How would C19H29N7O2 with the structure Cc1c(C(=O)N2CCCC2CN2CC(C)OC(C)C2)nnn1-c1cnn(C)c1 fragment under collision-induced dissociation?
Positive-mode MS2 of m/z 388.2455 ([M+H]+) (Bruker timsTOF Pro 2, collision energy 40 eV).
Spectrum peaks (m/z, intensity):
162.0670 <100%>;
245.1404 <44%>;
216.1141 <33%>;
273.1464 <20%>;
84.0818 <17%>;
218.1294 <10%>;
164.0827 <9%>;
134.0719 <9%>;
128.1078 <9%>;
190.1107 <8%>;
217.1246 <7%>;
202.1037 <6%>
